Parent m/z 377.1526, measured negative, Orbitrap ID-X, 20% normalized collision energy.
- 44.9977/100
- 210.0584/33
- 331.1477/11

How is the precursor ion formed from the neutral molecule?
[M+HCOO]-
Formula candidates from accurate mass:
C11H21FN8OS (+0.3 ppm), C10H23ClF2N6O2 (+1.5 ppm), C9H23F2N6O3P (+2.0 ppm), C8H19F3N8O3 (+3.5 ppm), C18H24N2O2S (-4.4 ppm); 27 CHNOPSFCl formulas within 5 ppm
Formula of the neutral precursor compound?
C18H24N2O2S
In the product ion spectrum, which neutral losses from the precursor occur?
CH2O2 (formic acid from the adduct) to 331.1477
What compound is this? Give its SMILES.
Cc1ccc(NC(=O)NCCC(CCO)c2cccs2)cc1C
